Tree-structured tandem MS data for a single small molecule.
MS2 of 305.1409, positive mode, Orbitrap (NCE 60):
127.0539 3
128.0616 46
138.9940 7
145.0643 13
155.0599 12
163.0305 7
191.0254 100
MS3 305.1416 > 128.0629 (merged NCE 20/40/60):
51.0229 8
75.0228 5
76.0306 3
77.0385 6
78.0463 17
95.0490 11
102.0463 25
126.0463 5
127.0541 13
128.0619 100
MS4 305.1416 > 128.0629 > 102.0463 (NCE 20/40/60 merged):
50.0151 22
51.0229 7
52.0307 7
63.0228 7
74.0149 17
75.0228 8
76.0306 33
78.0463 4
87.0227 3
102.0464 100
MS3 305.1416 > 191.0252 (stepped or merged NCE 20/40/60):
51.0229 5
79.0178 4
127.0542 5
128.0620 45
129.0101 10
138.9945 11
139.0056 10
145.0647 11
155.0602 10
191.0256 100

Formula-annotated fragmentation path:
C17H22ClN2O+ -(C7H14ClN2O)-> C10H8+ -(C2H2)-> C8H6+
C17H22ClN2O+ -(C6H14N2)-> C11H8ClO+
{"adduct": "[M+H]+", "formula": "C17H21ClN2O", "smiles": "c1ccc(-c2ccc(CNCC3CCNCC3)o2)cc1Cl"}
